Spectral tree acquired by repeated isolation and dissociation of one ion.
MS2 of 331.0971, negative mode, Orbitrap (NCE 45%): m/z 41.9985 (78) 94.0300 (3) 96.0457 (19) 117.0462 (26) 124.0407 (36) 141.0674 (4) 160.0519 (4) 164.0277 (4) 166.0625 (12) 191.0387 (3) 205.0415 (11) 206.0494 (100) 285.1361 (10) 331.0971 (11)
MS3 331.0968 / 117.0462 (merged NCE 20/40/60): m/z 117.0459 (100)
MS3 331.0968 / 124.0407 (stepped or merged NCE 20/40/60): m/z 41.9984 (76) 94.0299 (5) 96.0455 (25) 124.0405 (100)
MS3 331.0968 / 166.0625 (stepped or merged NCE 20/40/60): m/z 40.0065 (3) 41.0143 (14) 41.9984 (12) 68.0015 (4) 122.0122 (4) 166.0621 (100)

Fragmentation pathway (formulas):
C16H16ClN4O2-, minus C10H10ClN3 gives C6H6NO2-
What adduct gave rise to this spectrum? [M-H]-. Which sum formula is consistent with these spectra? C16H17ClN4O2. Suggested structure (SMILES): Cc1cn(-c2ccc(Cl)cc2)nc1NC(=O)C1CCNC(=O)C1.
